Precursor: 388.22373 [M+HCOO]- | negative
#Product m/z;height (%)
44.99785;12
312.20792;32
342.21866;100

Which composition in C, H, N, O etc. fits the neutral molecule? C20H29N3O2
From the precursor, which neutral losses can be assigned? CH2O2 (formic acid from the adduct) to 342.21866
Propose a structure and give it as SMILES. CN(CC12CC3CC(CC(C3)C1)C2)C(=O)c1cn[nH]c1C1CCOC1
Instrument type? Orbitrap ID-X
Which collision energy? NCE 60%
